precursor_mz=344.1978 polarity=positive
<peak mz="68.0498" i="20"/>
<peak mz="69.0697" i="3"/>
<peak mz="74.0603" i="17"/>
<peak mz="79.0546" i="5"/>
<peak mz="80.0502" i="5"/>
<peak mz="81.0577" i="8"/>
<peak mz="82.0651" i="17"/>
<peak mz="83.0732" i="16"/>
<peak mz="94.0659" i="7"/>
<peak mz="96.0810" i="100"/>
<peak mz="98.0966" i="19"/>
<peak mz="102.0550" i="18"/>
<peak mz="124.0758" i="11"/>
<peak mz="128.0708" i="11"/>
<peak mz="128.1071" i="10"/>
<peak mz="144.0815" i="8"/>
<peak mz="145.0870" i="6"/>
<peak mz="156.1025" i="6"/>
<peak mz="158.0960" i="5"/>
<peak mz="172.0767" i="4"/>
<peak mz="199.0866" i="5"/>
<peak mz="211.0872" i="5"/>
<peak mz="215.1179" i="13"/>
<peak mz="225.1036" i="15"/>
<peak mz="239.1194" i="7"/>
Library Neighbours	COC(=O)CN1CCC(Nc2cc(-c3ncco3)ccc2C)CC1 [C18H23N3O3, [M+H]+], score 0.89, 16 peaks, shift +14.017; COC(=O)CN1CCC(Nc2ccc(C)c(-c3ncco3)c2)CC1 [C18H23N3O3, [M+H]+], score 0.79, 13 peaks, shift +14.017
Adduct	[M+H]+
Neutral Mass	343.1896
Formula	C19H25N3O3
Smiles	COC(=O)CN1CCC(Nc2ccc(C)c(-c3nc(C)co3)c2)CC1
Instrument	Bruker timsTOF Pro 2
Collision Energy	60 eV
Ccs	185.5
